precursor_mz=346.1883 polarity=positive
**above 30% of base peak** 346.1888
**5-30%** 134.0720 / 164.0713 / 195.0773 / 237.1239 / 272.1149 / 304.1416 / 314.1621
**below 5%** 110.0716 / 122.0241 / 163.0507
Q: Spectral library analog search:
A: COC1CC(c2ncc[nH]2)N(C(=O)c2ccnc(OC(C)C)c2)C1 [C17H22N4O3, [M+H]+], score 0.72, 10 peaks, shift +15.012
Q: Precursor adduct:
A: [M+H]+
Q: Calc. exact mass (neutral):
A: 345.1801
Q: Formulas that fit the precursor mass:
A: C16H28ClN3O3 (-2.6 ppm), C17H23N5O3 (+2.7 ppm), C12H29FN3O5P (-5.4 ppm); 37 CHNOPSFCl formulas within 10 ppm
Q: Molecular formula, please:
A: C17H23N5O3
Q: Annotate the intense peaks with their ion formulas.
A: 314.1621 C16H20N5O2+, 304.1416 C14H18N5O3+, 272.1149 C13H14N5O2+, 237.1239 C12H17N2O3+, 195.0773 C9H11N2O3+, 164.0713 C9H10NO2+, 134.0720 C7H8N3+
Q: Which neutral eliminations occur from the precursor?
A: CH4O (methanol) to 314.1621, C3H6 (propene) to 304.1416
Q: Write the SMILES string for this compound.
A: COC1CC(c2nc(C)n[nH]2)N(C(=O)c2ccnc(OC(C)C)c2)C1
Q: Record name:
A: 4-[(2S,4R)-4-methoxy-2-(3-methyl-1H-1,2,4-triazol-5-yl)pyrrolidine-1-carbonyl]-2-(propan-2-yloxy)pyridine
Q: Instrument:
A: Bruker timsTOF Pro 2
Q: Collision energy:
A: 20 eV
Q: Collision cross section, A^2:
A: 190.1
